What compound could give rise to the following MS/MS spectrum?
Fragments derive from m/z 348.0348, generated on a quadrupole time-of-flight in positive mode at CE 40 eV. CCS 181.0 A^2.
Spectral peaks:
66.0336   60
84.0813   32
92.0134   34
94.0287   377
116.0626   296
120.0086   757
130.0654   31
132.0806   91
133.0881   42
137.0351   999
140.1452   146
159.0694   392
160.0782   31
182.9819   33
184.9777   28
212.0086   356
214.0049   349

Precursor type [M+H]+; M(neutral) = 348.0348 - 1.0073 = 347.0275 Da.
Elemental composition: C15H14BrN3O2, +1.7 ppm, RDBE 10.
So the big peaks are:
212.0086 C9H11BrN+, loss of C6H4N2O2
159.0694 C10H9NO+, loss of C5H6BrN2O
137.0351 C6H5N2O2+, loss of C9H10BrN
133.0881 C9H11N+, loss of C6H4BrN2O2
132.0806 C9H10N+, loss of C6H5BrN2O2
120.0086 C6H2NO2+, loss of C9H13BrN2
116.0626 C9H8+, loss of C6H7BrN3O2
94.0287 C5H4NO+, loss of C10H11BrN2O
66.0336 C4H4N+, loss of C11H11BrN2O2
Cleaved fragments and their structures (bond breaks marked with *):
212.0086 *N1CCc2c(Br)cccc2C1
159.0694 *C(=O)N1CCc2c(*)cccc2C1
137.0351 *C(=O)c1cc(C(N)=O)c[nH]1
133.0881 *c1cccc2c1CCN(*)C2
Annotation: O=C(c1cc(C(N)=O)c[nH]1)N1CCc2c(Br)cccc2C1, C15H14BrN3O2
